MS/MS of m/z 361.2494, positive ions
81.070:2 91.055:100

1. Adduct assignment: [M+H]+
2. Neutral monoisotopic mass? 360.2413
3. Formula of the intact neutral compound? C21H32N2O3
4. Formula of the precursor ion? C21H33N2O3+
5. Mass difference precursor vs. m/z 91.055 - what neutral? C14H26N2O3
6. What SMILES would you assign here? CC(OCC1CCCCO1)C(=O)NCC1(C)CN(Cc2ccccc2)C1
7. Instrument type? Bruker timsTOF Pro 2
8. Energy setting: 60 eV
9. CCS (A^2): 185.3
